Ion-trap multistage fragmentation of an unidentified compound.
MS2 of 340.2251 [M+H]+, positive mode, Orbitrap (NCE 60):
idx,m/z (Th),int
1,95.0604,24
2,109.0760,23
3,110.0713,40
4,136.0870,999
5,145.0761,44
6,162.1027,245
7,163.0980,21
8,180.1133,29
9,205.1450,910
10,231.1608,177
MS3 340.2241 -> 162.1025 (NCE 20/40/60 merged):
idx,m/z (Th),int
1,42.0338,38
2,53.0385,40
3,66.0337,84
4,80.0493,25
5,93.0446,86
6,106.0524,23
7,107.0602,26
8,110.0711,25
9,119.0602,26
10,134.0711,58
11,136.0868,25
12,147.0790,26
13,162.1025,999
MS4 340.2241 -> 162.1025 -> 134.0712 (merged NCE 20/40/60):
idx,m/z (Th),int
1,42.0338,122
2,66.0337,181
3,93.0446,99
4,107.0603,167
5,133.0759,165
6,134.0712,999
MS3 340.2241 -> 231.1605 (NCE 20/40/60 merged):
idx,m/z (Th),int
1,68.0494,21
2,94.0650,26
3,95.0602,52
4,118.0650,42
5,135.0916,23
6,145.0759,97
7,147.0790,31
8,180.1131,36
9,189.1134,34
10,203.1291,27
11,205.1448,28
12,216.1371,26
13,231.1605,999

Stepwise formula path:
C18H26N7+ -(C9H14N4)-> C9H12N3+ -(C2H4)-> C7H8N3+
C18H26N7+ -(C5H7N3)-> C13H19N4+
Q: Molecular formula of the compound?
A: C18H25N7
Q: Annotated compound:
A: 4-methyl-2-[4-(6-methylpyridazin-3-yl)piperazin-1-yl]-6-(pyrrolidin-1-yl)pyrimidine
Q: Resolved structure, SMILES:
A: Cc1ccc(N2CCN(c3nc(C)cc(N4CCCC4)n3)CC2)nn1
